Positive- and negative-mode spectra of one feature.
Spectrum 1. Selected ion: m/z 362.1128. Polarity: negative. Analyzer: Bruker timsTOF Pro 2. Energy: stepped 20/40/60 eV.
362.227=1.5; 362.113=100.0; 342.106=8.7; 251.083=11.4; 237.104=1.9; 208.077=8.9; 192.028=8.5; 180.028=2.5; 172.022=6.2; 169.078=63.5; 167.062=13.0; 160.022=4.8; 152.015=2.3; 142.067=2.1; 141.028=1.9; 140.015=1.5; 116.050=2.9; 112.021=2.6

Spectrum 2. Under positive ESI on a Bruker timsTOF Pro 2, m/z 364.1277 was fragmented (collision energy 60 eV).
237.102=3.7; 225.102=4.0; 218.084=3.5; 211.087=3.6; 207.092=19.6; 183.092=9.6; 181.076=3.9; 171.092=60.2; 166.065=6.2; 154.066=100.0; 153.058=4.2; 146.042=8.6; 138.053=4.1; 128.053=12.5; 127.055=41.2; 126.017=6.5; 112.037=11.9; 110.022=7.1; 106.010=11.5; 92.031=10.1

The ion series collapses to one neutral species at 363.1201 from 362.1128 as [M-H]-; 363.1204 from 364.1277 as [M+H]+.
{"formula": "C18H16F3N3O2", "fragments": "from the [M-H]- precursor, 342.106 C18H14F2N3O2-; 251.083 C15H11N2O2-; 208.077 C14H10NO-; 169.078 C11H9N2-; 167.062 C11H7N2-", "smiles": "O=C(Nc1ncccc1-c1ccccc1)C1CC(=O)N(CC(F)(F)F)C1"}
